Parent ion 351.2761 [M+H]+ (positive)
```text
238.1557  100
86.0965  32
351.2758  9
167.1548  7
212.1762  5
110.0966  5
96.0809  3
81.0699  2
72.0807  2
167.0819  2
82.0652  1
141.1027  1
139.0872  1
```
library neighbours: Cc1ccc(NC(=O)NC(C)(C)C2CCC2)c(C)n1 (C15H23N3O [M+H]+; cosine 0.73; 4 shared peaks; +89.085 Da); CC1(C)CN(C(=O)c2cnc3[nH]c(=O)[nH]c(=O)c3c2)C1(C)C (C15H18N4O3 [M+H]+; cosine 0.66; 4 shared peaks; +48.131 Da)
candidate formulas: C19H34N4O2 (+1.8 ppm), C16H38N4O2S (-7.8 ppm), C24H34N2 (-9.6 ppm); 14 CHNOPSFCl formulas within 10 ppm
formula: C19H34N4O2
fragments: 238.1557 C12H20N3O2+, 212.1762 C11H22N3O+, 167.1548 C10H19N2+, 110.0966 C7H12N+, 86.0965 C5H12N+
rdbe: 5
smiles: CCN1CCC2CCC(C1)N2CC(=O)NC(=O)NC1CCCCC1C
name: 3-(2-{3-ethyl-3,9-diazabicyclo[4.2.1]nonan-9-yl}acetyl)-1-(2-methylcyclohexyl)urea
instrument: Bruker timsTOF Pro 2
collision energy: 20/40/60 eV combined
ccs: 194.7
